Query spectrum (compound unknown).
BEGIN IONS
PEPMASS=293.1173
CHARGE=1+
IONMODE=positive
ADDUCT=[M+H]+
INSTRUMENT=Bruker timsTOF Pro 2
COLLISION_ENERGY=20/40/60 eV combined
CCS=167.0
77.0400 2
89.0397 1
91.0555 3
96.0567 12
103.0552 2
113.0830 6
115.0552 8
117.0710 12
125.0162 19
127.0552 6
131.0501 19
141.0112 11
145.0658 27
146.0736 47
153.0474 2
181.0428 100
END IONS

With [M+H]+ as the ion type, we get M = 293.1173 - 1.0073 = 292.1100.
formula_candidates=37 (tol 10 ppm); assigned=C14H17ClN4O; error=+3.2 ppm; rdbe=8
Observed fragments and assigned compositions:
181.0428 C10H10ClO+, loss of C4H8N4
145.0658 C10H9O+, loss of C4H9ClN4
131.0501 C9H7O+, loss of C5H11ClN4
125.0162 C7H6Cl+, loss of C7H12N4O; chlorobenzyl
117.0710 C9H9+, loss of C5H9ClN4O
Substructure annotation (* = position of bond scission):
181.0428 *C1CCCOc2c(Cl)cccc21
145.0658 *c1cccc2c1OCCCC2*
Solution: 9-chloro-N-[(2-methyl-2H-1,2,3-triazol-4-yl)methyl]-2,3,4,5-tetrahydro-1-benzoxepin-5-amine (C14H17ClN4O), SMILES Cn1ncc(CNC2CCCOc3c(Cl)cccc32)n1.
